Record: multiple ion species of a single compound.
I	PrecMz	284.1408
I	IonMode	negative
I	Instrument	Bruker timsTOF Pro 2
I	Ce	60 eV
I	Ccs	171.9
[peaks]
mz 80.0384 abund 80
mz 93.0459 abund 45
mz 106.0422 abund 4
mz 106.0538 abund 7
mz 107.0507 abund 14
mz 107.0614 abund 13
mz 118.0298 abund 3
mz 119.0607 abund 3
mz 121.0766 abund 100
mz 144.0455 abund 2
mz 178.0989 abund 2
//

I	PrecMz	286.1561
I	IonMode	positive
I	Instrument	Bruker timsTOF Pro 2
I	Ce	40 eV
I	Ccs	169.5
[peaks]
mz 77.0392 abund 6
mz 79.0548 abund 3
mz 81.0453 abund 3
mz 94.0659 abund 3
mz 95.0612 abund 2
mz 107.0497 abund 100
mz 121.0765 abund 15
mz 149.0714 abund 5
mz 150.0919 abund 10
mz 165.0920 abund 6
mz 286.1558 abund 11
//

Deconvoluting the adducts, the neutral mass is 285.1481 from 284.1408 as [M-H]-; 285.1488 from 286.1561 as [M+H]+.
Which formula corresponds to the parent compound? C16H19N3O2
Main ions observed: from the [M+H]+ precursor, 150.0919 C9H12NO+, 149.0714 C8H9N2O+, 121.0765 C7H9N2+, 107.0497 C7H7O+, 77.0392 C6H5+
Connectivity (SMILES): c1ncn2c1CCC(C(=O)N(C)Cc1cccc(O)c1)C2
